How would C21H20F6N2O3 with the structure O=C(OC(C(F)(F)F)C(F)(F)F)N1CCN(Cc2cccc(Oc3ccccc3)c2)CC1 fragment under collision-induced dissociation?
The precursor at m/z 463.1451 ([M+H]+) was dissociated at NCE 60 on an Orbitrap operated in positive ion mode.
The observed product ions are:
Strong (30-100%) at m/z 183.0804 [C13H11O+].
Medium (5-30%) at m/z 129.0696 [C10H9+] 153.0697 [C12H9+] 154.0774 [C12H10+] 155.0853 [C12H11+] 165.0698 [C13H9+] 168.0569 [C12H8O+] 182.0727 [C13H10O+].
